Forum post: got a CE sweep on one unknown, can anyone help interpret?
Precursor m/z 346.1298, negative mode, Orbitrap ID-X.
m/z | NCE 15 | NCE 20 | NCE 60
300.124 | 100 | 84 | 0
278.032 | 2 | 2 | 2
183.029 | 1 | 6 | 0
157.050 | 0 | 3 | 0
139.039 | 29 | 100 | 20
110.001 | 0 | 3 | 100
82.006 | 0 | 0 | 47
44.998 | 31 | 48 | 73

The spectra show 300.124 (C17H18NO4-) as the strongest signal at low energy, with 110.001 (C5H2O3-) taking its place at high energy.
Adduct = [M+HCOO]-
Fragments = 300.124 C17H18NO4-; 139.039 C7H7O3-; 110.001 C5H2O3-; 82.006 C4H2O2-
Formula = C17H19NO4
Smiles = CCOc1coc(C(=O)NCCCc2ccccc2)cc1=O
